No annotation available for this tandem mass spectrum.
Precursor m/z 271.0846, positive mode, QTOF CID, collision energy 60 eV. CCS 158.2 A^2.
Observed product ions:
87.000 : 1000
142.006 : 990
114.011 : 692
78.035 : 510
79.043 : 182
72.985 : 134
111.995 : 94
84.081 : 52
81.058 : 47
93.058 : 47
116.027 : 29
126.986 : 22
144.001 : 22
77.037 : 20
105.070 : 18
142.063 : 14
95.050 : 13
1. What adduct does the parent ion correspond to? [M+H]+
2. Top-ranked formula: C12H15ClN2O3
3. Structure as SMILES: Cn1cc(Cl)cc1C(=O)NC(C)(C(=O)O)C1CC1
